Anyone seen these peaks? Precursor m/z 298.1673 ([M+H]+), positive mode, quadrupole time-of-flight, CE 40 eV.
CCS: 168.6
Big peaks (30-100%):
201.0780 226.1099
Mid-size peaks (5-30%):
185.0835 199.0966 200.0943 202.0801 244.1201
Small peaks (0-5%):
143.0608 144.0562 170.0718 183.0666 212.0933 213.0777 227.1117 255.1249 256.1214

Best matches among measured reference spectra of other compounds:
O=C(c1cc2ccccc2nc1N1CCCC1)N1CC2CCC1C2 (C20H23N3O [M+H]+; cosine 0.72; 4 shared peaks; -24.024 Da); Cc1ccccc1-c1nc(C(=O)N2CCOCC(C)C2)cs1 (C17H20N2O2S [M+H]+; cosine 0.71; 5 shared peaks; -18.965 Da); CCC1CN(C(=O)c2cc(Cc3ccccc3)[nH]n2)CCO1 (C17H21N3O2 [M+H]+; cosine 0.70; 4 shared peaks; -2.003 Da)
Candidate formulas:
C14H24N3O2P (-2.0 ppm), C15H24ClN3O (-2.6 ppm), C16H19N5O (+3.6 ppm), C12H25ClFN3O2 (-6.4 ppm), C13H25F2NO2S (+8.8 ppm); 19 CHNOPSFCl formulas within 10 ppm
Composition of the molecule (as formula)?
C16H19N5O
MS2 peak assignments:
244.1201 C12H14N5O+; 226.1099 C12H12N5+; 213.0777 C11H9N4O+; 200.0943 C10H10N5+; 185.0835 C10H9N4+
Substructure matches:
alcohol; benzene ring; pyrimidine
Suggested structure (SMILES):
Cc1nc2c3ccccc3nc(N(CCO)CC3CC3)n2n1
